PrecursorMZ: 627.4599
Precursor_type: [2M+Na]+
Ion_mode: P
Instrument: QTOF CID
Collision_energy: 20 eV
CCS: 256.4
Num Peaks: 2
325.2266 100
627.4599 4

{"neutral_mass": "302.2358", "formula": "C19H30N2O"}
